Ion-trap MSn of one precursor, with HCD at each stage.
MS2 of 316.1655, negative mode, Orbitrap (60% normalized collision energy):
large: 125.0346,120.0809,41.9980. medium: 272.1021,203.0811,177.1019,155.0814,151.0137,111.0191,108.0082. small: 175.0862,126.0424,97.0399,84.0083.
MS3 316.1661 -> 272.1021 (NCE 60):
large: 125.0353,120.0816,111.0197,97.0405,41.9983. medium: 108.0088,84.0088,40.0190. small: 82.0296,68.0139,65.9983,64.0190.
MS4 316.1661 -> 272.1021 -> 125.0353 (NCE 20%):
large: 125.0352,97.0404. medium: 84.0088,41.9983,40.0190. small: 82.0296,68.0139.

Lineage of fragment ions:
C17H22N3O3- -(C3H8)-> C14H14N3O3- -(C9H9NO)-> C5H5N2O2-
adduct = [M-H]-
formula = C17H23N3O3
smiles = CCC1(CC)NC(=O)N(CC(=O)Nc2cc(C)cc(C)c2)C1=O
name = 2-(4,4-diethyl-2,5-dioxoimidazolidin-1-yl)-N-(3,5-dimethylphenyl)acetamide
